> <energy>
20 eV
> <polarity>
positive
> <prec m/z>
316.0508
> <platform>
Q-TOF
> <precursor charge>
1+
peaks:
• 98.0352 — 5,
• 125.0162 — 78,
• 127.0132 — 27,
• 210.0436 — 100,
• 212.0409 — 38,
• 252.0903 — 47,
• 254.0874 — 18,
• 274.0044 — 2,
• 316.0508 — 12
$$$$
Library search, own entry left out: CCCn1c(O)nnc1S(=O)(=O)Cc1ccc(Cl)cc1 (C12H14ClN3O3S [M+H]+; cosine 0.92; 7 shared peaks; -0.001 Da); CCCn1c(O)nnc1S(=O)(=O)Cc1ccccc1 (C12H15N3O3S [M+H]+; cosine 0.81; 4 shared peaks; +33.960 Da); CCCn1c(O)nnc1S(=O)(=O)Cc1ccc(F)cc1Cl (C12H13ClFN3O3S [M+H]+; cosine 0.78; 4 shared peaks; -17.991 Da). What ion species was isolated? [M+H]+. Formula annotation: C12H14ClN3O3S. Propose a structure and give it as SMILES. O=S(=O)(Cc1cccc(Cl)c1)c1nnc(O)n1CCC. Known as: 5-[(3-chlorophenyl)methanesulfonyl]-4-propyl-4H-1,2,4-triazol-3-ol.
